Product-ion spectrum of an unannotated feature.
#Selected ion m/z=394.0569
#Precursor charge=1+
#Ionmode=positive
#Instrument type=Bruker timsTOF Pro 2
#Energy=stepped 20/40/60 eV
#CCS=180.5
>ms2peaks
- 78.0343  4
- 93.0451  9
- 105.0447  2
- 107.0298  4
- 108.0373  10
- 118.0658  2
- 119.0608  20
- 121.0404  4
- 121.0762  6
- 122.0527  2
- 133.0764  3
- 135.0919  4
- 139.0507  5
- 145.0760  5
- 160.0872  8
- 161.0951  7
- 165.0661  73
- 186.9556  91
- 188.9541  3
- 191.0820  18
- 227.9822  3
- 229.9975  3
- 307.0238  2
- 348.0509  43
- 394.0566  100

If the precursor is [M+H]+, then M = 394.0569 - 1.0073 = 393.0496 Da.
Allowing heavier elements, C17H17BrFN3O2 fits at +2.1 ppm (RDBE 10).
Here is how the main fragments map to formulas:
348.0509 C16H16BrFN3+, loss of formic acid (or H2O + CO) (CH2O2)
191.0820 C10H11N2O2+, loss of C7H7BrFN
186.9556 C7H5BrF+, loss of C10H13N3O2
165.0661 C8H9N2O2+, loss of C9H9BrFN
119.0608 C7H7N2+, loss of C10H11BrFNO2
Fragment-to-structure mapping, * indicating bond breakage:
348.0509 *c1cccc(N2CCN(Cc3cc(Br)ccc3F)CC2)n1
191.0820 *CCN(CC*)c1cccc(C(=O)O)n1
186.9556 *Cc1cc(Br)ccc1F
Pretty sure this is O=C(O)c1cccc(N2CCN(Cc3cc(Br)ccc3F)CC2)n1 - formula checks out as C17H17BrFN3O2.
